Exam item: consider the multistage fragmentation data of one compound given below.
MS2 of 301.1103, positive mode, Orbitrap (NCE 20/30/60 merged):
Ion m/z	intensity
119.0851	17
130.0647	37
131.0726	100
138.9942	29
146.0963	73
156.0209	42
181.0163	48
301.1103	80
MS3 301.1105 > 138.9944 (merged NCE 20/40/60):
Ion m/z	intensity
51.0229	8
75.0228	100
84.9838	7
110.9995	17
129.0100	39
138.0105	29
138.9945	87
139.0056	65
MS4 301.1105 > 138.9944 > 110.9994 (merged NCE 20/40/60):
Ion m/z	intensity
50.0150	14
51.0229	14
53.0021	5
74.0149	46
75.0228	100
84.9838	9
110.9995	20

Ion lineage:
C17H18ClN2O+ -(C10H14N2)-> C7H4ClO+ -(CO)-> C6H4Cl+
adduct: [M+H]+
formula: C17H17ClN2O
smiles: Cc1cc(C)c(C=NNC(=O)c2cccc(Cl)c2)c(C)c1
